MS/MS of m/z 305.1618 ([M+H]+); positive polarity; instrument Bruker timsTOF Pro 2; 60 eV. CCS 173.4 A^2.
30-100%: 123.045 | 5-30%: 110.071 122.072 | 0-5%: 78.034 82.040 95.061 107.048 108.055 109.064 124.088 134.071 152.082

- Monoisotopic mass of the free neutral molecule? 304.1535
- Precursor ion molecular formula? C15H21N4O3+
- Which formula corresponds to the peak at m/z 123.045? C7H7O2+
- Loss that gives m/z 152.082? C8H11NO2
- Chemical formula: C15H20N4O3
- SMILES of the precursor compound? c1(C)oc(C(=O)N(C)CC2OCCC2c2ncn[nH]2)cc1C
- Known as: N,4,5-trimethyl-N-{[(2S,3S)-3-(1H-1,2,4-triazol-5-yl)oxolan-2-yl]methyl}furan-2-carboxamide
